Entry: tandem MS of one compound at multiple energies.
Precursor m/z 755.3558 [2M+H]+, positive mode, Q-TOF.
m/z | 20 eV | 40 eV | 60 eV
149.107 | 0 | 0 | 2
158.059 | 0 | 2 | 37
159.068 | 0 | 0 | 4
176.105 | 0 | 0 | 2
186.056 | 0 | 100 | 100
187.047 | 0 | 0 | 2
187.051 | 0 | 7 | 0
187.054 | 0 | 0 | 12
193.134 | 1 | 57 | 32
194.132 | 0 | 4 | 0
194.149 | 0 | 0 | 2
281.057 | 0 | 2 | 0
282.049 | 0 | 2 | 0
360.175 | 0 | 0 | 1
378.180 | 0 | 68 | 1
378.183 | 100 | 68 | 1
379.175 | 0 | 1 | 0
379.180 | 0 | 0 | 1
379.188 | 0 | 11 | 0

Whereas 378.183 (C22H24N3O3+) is the most intense fragment under gentle conditions, 186.056 (C11H8NO2+) prevails under harsh ones.
1. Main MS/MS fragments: 378.183 C22H24N3O3+; 378.180 C22H24N3O3+; 193.134 C11H17N2O+; 186.056 C11H8NO2+; 158.059 C10H8NO+
2. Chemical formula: C22H23N3O3
3. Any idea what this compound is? N-[2-methyl-3-(morpholin-4-yl)phenyl]-2-(2-oxo-1,2-dihydroquinolin-3-yl)acetamide
4. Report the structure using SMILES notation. Cc1c(NC(=O)Cc2cc3ccccc3[nH]c2=O)cccc1N1CCOCC1
